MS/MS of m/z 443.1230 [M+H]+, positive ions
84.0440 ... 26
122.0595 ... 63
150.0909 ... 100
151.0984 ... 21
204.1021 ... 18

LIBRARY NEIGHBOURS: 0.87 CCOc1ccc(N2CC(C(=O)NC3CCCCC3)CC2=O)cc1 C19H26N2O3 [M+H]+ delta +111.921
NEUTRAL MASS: 442.1174
CANDIDATE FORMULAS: C16H30Cl2F2O5S (-0.4 ppm), C17H31Cl2F3OS2 (+2.7 ppm), C25H24ClFO2S (-2.8 ppm), C20H21F3N2O4S (-3.8 ppm); 154 CHNOPSFCl formulas within 5 ppm
FORMULA: C20H21F3N2O4S
SMILES: CCOc1ccc(N2CC(CNS(=O)(=O)c3ccccc3C(F)(F)F)CC2=O)cc1
INSTRUMENT: Orbitrap ID-X
COLLISION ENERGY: NCE 60%
